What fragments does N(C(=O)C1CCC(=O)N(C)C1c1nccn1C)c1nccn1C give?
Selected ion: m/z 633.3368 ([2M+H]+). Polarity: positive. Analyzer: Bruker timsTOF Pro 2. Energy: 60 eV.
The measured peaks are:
286.131 61
235.120 27
220.109 100
204.077 10
195.126 12
194.128 90
194.094 10
189.067 22
188.083 8
163.087 49
138.055 31
135.092 9
124.087 14
124.052 89
98.072 12
83.061 10
CCS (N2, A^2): 245.0
